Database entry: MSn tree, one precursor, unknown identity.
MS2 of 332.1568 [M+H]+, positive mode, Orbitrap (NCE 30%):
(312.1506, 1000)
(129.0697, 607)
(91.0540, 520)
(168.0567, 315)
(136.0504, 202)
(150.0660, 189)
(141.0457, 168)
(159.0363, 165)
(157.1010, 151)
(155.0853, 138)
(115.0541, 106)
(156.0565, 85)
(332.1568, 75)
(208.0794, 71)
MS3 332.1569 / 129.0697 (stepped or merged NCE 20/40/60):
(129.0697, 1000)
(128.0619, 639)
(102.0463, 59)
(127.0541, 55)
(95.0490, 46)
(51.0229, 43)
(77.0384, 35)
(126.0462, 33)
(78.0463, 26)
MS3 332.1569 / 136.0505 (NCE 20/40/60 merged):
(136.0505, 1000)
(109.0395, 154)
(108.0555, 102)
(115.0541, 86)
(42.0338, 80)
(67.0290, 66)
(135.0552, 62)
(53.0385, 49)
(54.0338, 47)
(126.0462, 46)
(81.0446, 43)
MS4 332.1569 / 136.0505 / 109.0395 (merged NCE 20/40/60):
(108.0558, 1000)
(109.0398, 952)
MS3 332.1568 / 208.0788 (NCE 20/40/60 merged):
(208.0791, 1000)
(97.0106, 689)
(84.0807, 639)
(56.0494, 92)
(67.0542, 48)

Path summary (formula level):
C18H20F2N3O+, minus C8H11F2N3O gives C10H9+
C18H20F2N3O+, minus C12H14F2 gives C6H6N3O+, minus CHN gives C5H5N2O+
Question: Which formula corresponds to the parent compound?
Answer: C18H19F2N3O
Question: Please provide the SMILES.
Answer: Cn1cc(C(=O)N2CC3(CC(c4ccccc4)C3)C2)c(C(F)F)n1
